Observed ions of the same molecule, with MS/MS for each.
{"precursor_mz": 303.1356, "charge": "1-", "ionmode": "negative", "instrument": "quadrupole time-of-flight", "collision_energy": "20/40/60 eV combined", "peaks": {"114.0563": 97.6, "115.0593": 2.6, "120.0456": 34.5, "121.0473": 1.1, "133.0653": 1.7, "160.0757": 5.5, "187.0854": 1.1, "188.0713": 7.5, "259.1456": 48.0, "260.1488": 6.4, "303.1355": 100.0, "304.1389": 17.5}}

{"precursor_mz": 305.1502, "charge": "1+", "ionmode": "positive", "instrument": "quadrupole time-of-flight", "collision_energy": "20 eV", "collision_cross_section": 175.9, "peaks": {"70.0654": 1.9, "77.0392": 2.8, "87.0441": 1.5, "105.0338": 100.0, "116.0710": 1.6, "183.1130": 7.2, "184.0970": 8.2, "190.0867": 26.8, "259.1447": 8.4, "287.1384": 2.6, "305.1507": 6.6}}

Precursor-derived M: 304.1429 from 303.1356 as [M-H]-; 304.1429 from 305.1502 as [M+H]+.
{"formula": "C16H20N2O4", "fragments": "from the [M-H]- precursor, 259.1456 C15H19N2O2-; 188.0713 C11H10NO2-; 160.0757 C10H10NO-; 120.0456 C7H6NO-; 114.0563 C5H8NO2-", "smiles": "O=C(CCCNC(=O)c1ccccc1)NC(C(=O)O)C1CC1"}
